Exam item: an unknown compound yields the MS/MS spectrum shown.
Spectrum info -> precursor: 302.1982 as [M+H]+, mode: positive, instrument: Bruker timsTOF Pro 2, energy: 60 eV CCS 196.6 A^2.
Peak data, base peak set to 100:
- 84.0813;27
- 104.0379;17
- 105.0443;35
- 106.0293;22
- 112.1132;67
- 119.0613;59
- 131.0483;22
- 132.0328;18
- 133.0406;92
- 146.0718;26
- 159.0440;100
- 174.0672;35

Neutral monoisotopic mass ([M+H]+): 302.1982 - 1.0073 = 301.1909 Da
Note: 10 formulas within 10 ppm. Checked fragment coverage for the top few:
C13H24FN5O2 -1.6 ppm, 31%
C16H23N5O +2.2 ppm, 93%
C14H28N3O2P -3.3 ppm, 25%
C15H28ClN3O -3.9 ppm, 22%
C11H23F4N5 +6.5 ppm, 54%
C11H23F4N5 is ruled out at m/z 159.0440, a fragment that C16H23N5O explains as C8H5N3O+.
The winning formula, C16H23N5O, shows a +2.2 ppm deviation and RDBE 8.
Product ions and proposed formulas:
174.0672 C9H8N3O+, loss of C7H16N2
159.0440 C8H5N3O+, loss of C8H19N2
146.0718 C8H8N3+, loss of C8H16N2O
133.0406 C7H5N2O+, loss of C9H19N3
119.0613 C7H7N2+, loss of C9H17N3O
112.1132 C7H14N+, loss of C9H10N4O
106.0293 C6H4NO+, loss of C10H20N4
105.0443 C6H5N2+, loss of C10H19N3O
84.0813 C5H10N+, loss of C11H14N4O; tetrahydropyridinium (piperidine type)
Likely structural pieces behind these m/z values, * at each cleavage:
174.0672 *C(=O)c1c[nH]cc1-c1cnn(C)c1
159.0440 *C(=O)c1c[nH]cc1-c1cnn(*)c1
146.0718 *c1c[nH]cc1-c1cnn(C)c1
112.1132 *C1CCCN(CC)C1
What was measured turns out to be CCN1CCCC(NC(=O)c2c[nH]cc2-c2cnn(C)c2)C1, i.e. C16H23N5O.
